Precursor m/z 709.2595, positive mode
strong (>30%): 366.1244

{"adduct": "[2M+Na]+", "neutral_mass": "343.1354", "formula": "C18H21N3O2S", "fragments": "366.1244 C18H21N3NaO2S+", "instrument": "Bruker timsTOF Pro 2", "collision_energy": "60 eV", "ccs": "259.0"}
